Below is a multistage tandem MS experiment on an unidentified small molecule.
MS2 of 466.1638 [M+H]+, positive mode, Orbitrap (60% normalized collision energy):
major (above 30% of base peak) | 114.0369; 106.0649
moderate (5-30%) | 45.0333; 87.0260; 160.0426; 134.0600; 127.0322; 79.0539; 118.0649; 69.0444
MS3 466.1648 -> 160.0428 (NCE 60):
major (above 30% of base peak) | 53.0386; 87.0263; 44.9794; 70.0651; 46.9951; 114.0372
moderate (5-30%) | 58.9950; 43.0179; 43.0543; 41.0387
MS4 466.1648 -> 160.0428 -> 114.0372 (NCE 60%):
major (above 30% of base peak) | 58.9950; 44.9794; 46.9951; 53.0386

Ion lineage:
C21H28N3O7S+ -(C15H18N2O5)-> C6H10NO2S+ -(CH2O2)-> C5H8NS+
Question: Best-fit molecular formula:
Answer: C21H27N3O7S
Question: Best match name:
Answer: bacampicillin
Question: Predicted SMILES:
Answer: CCOC(=O)OC(C)OC(=O)C1N2C(=O)C(NC(=O)C(N)c3ccccc3)C2SC1(C)C
